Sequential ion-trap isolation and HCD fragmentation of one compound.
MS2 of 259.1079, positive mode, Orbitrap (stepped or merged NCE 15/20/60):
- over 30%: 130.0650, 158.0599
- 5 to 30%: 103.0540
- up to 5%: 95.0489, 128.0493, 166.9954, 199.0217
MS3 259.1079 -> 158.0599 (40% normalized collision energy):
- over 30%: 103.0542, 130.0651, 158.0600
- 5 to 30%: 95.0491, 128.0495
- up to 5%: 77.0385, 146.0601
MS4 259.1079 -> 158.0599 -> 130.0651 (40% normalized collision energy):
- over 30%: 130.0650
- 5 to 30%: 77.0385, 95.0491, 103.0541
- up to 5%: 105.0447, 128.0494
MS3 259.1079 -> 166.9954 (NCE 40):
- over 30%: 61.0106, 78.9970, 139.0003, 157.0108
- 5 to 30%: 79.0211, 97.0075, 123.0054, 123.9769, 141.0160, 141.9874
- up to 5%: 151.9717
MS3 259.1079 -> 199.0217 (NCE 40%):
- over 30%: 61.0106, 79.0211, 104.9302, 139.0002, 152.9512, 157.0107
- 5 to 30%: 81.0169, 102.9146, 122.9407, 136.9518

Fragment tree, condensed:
C14H15N2O3+ -(C4H7NO2)-> C10H8NO+ -(CO)-> C9H8N+
Q: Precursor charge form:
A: [M+H]+
Q: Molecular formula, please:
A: C14H14N2O3
Q: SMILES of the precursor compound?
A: Cn1cc(C(=O)NC2(C(=O)O)CC2)c2ccccc21
